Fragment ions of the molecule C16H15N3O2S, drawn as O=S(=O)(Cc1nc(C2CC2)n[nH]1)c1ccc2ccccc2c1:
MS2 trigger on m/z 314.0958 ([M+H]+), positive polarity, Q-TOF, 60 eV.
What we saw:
123.079 100
127.055 31
147.027 30
68.050 19
95.048 15
122.072 7
103.055 7
94.066 7
81.045 6
80.050 5
Ion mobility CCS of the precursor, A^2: 177.4
